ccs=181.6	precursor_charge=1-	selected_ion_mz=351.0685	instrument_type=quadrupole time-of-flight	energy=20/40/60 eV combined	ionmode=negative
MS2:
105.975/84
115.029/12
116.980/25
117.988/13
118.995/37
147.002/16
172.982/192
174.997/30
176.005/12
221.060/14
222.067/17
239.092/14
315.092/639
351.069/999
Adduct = [M-H]-
Formula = C15H17ClN4O2S
Fragments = 315.092 C15H15N4O2S-; 172.982 C8HN2OS-
Smiles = CC(=O)NC1CCN(C(=O)c2c[nH]nc2-c2ccc(Cl)s2)CC1
